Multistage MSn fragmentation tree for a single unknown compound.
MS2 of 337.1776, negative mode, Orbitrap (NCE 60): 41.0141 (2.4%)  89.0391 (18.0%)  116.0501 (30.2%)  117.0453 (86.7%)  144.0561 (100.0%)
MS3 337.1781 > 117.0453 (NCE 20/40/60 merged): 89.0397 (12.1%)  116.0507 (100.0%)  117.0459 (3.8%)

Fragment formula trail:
C18H21N6O- -(C11H16N4O)-> C7H5N2-
adduct	[M-H]-
formula	C18H22N6O
smiles	c1(-c2ccccc2)cn(CCNC(=O)c2cc(C(C)C)nn2C)nn1
